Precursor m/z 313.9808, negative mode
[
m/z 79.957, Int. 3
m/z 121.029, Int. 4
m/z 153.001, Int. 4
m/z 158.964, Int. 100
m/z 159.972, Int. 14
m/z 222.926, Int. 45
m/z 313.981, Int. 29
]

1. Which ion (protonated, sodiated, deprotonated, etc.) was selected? [M-H]-
2. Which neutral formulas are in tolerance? C14H3ClF5N (+2.1 ppm), C13H11Cl2NO2S (-2.2 ppm), C6H8Cl2FN7OS (+2.7 ppm), C8H8ClF2N3O4S (-3.6 ppm); 35 CHNOPSFCl formulas within 5 ppm
3. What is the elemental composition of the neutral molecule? C13H11Cl2NO2S
4. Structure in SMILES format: O=S(=O)(Cc1ccccc1)Nc1ccc(Cl)cc1Cl
5. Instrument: Orbitrap ID-X
6. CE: NCE 30
